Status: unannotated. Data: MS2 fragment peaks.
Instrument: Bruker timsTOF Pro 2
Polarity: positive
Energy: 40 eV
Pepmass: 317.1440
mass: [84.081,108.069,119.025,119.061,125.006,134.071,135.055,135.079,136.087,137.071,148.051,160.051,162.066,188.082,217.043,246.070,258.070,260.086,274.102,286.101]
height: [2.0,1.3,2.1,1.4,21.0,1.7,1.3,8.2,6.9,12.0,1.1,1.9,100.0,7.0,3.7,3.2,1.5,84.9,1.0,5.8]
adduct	[M+H]+
neutral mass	316.1358
precursor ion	C16H21N4OS+
fragments	260.086 C13H14N3OS+, 162.066 C8H8N3O+, 125.006 C6H5OS+
formula	C16H20N4OS
rdbe	9
groups	amide; tertiary amine; pyridine; piperazine; thiophene
smiles	Cc1csc(C(=O)Nc2ccc(N3CCN(C)CC3)nc2)c1
